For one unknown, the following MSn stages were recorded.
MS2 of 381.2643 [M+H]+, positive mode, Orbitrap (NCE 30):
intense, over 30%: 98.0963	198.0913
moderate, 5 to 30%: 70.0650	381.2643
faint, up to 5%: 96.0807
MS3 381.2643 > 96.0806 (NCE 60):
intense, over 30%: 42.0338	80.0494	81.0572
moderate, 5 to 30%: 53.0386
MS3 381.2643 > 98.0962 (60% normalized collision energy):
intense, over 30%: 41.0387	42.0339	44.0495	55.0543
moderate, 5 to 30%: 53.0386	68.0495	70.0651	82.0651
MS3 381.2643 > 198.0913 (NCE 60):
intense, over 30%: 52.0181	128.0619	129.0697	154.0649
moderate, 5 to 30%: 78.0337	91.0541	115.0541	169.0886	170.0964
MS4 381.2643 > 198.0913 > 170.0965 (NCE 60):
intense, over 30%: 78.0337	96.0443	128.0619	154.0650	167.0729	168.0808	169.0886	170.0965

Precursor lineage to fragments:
C23H33N4O+ -(C17H23N3O)-> C6H10N+
C23H33N4O+ -(C17H21N3O)-> C6H12N+
C23H33N4O+ -(C10H21N3)-> C13H12NO+ -(CO)-> C12H12N+
{"formula": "C23H32N4O", "smiles": "C1CN(C2CCN(C)CC2)CCN1C(=O)c1cc(-c2ccc(C)cc2)cn1C", "name": "1-[1-METHYL-4-(4-METHYLPHENYL)-1H-PYRROLE-2-CARBONYL]-4-(1-METHYLPIPERIDIN-4-YL)PIPERAZINE"}
